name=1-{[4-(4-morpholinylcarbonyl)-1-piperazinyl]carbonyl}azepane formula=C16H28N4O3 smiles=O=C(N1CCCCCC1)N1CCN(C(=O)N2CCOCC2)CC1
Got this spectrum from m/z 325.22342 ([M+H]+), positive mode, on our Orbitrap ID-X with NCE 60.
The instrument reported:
Product m/z | Abund | label
----- | ----- | -----
126.09109 | 32.0 | C7H12NO+
114.05477 | 4.8 | C5H8NO2+
98.09618 | 21.6 | C6H12N+
83.08524 | 32.2 | C6H11+
81.06961 | 4.3 | C6H9+
70.06488 | 5.1 | C4H8N+
70.02850 | 6.0 | C3H4NO+
55.05403 | 100.0 | C4H7+
